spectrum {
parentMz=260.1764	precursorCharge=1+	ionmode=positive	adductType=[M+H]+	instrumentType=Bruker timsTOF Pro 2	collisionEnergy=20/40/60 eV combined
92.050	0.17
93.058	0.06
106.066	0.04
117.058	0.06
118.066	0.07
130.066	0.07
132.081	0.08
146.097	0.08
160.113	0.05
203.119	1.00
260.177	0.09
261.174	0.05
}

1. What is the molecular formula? C15H21N3O
2. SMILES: N1(C(=O)NCC=C)CCC(Cc2cccnc2)CC1
3. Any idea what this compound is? N-(prop-2-en-1-yl)-4-[(pyridin-3-yl)methyl]piperidine-1-carboxamide
